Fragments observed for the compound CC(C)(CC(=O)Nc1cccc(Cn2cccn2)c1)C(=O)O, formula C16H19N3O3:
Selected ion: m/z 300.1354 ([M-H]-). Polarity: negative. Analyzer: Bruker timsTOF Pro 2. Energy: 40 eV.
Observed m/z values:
abundant, above 30% of base peak: 172.088 [C10H10N3-]. less abundant, 5-30%: 67.031 [C3H3N2-],83.051 [C5H7O-],127.040 [C6H7O3-],256.145 [C15H18N3O-]. low abundance, below 5%: 267.101 [C15H13N3O2-].
